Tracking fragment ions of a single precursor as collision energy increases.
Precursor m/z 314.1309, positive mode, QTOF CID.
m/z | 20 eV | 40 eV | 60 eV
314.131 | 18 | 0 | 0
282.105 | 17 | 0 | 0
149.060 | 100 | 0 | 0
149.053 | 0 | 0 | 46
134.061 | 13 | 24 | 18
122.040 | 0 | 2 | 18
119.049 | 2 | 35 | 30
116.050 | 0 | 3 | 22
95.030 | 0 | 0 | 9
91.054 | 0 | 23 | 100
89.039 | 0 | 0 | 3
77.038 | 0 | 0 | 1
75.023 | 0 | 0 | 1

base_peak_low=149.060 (C9H9O2+); base_peak_high=91.054 (C7H7+)
Precursor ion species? [M+H]+
Which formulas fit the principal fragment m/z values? 282.105 C16H13FN3O+, 149.060 C9H9O2+, 119.049 C8H7O+, 91.054 C7H7+
Top-ranked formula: C17H16FN3O2
Identify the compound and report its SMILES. COCc1ccccc1C(=O)NCc1nc2cc(F)ccc2[nH]1
Structure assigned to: N-[(5-fluoro-1H-1,3-benzodiazol-2-yl)methyl]-2-(methoxymethyl)benzamide
